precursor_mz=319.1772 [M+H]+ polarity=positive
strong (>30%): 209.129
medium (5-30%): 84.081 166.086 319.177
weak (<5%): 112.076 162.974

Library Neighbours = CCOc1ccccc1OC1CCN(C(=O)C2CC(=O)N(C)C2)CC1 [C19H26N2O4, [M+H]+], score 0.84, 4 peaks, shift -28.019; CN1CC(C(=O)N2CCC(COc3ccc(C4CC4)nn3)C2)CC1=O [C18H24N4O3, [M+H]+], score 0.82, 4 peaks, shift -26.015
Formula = C16H22N4O3
Precursor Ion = C16H23N4O3+
Fragments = 209.129 C11H17N2O2+, 166.086 C9H12NO2+, 84.081 C5H10N+
Diagnostic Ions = 84.081 = tetrahydropyridinium (piperidine type)
Smiles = Cc1ccc(OC2CCCN(C(=O)C3CC(=O)N(C)C3)C2)nn1
Instrument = Orbitrap ID-X
Collision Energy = 20% (normalized)
